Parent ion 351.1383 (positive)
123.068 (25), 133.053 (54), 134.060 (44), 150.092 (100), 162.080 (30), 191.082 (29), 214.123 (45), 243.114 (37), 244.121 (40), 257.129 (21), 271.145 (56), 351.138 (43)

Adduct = [M+H-H2O]+
Candidate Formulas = C17H24N2O5S (+2.7 ppm), C18H17FN6O2 (+5.1 ppm), C16H25N4O2PS (-5.4 ppm), C21H24N2S2 (+9.5 ppm); 95 CHNOPSFCl formulas within 10 ppm
Formula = C17H24N2O5S
Fragments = 271.145 C16H19N2O2+, 244.121 C14H16N2O2+, 243.114 C14H15N2O2+, 214.123 C14H16NO+, 191.082 C10H11N2O2+, 150.092 C9H12NO+, 134.060 C8H8NO+, 133.053 C8H7NO+
Groups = carboxylic acid, amide, sulfonamide, benzene ring, piperidine
Smiles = CS(=O)(=O)N1CCC(C(=O)N(CCC(=O)O)Cc2ccccc2)CC1
Name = 3-[N-benzyl-1-(1-methanesulfonylpiperidin-4-yl)formamido]propanoic acid
Instrument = Bruker timsTOF Pro 2
Collision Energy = 40 eV
Ccs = 185.5
